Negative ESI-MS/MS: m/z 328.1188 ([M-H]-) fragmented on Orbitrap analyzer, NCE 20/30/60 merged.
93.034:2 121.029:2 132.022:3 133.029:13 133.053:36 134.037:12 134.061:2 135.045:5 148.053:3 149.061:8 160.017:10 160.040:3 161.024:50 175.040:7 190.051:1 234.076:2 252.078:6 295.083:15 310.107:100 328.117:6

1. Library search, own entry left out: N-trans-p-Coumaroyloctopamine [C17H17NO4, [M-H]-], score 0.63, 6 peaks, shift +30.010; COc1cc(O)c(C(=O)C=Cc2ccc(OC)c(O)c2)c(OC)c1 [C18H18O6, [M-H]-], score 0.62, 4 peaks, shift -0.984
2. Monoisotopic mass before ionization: 329.1263
3. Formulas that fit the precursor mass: C18H19NO5 (-0.7 ppm), C14H15F4N5 (-0.9 ppm), C11H22ClF2N5S (+2.5 ppm), C12H25Cl2N3O3 (-3.7 ppm), C12H28NO3PS2 (+3.8 ppm); 25 CHNOPSFCl formulas within 5 ppm
4. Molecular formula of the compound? C18H19NO5
5. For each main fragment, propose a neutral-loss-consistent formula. 175.040 C10H7O3-, 161.024 C9H5O3-, 160.017 C9H4O3-, 149.061 C9H9O2-, 135.045 C8H7O2-, 134.037 C8H6O2-, 133.053 C8H7NO-, 133.029 C8H5O2-
6. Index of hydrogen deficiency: 10
7. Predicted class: Cinnamic acids and derivatives / Hydroxycinnamic acids and derivatives
8. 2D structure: c1(O)ccc(C=CC(=O)NCC(O)c2ccc(O)cc2)cc1OC
9. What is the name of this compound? N-trans-Feruloyloctopamine
10. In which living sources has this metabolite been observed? Solanum melongena, Caroxylon tetrandrum, Solanum tuberosum and 2 more
